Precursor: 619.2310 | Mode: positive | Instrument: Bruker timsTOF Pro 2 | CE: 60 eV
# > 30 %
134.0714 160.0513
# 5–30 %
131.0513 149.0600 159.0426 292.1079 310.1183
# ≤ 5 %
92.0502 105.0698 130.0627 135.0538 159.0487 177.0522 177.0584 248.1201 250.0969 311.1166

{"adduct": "[2M+H]+", "formula": "C17H15N3O3", "fragments": "310.1183 C17H16N3O3+; 160.0513 C8H6N3O+; 134.0714 C7H8N3+", "rdbe": "12", "smiles": "O=C(CCc1ccccc1C(=O)O)Nc1nc2ccccc2[nH]1"}
